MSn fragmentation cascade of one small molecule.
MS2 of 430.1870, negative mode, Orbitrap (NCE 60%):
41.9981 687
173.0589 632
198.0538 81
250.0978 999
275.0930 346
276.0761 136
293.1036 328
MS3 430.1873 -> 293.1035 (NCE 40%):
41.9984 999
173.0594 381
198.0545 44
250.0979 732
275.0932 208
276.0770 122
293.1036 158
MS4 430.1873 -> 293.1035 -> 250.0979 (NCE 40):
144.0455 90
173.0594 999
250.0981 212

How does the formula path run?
C24H24N5O3- -(C8H11NO)-> C16H13N4O2- -(CHNO)-> C15H12N3O-
Fragmented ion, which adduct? [M-H]-. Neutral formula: C24H25N5O3. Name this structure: Btk inhibitor 2. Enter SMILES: C=CC(=O)N1CCCC(n2nc(-c3ccc(Oc4ccccc4)cc3)c(C(N)=O)c2N)C1.
